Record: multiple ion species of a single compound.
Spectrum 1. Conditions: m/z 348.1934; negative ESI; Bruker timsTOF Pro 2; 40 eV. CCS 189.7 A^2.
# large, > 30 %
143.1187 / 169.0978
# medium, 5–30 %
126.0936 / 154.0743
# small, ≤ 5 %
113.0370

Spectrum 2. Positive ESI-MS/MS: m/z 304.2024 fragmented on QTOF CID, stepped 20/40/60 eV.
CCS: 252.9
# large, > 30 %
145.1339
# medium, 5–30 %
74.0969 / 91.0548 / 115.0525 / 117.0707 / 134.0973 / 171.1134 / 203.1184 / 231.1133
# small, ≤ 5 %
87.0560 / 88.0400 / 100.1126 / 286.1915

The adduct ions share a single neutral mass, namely 303.1952 from 348.1934 as [M+HCOO]-; 303.1951 from 304.2024 as [M+H]+.
- What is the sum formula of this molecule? C17H25N3O2
- What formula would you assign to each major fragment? from the [M+HCOO]- precursor, 169.0978 C8H13N2O2-; 154.0743 C7H10N2O2-; 143.1187 C7H15N2O-; 126.0936 C7H12NO-
- Annotated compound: N-(butan-2-yl)-2-{[(2-phenylcyclopropyl)carbamoyl]amino}propanamide
- Inferred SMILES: CCC(C)NC(=O)C(C)NC(=O)NC1CC1c1ccccc1
